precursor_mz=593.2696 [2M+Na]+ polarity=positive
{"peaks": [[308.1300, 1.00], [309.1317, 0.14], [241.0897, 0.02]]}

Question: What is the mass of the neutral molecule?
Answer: 285.1399
Question: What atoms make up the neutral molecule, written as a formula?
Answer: C14H23NO3S
Question: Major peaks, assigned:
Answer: 308.1300 C14H23NNaO3S+
Question: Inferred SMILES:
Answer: CCOc1cc(C)c(S(=O)(=O)N(C)C)cc1C(C)C
Question: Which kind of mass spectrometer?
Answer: Bruker timsTOF Pro 2
Question: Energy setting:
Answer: 60 eV
Question: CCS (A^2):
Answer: 252.5
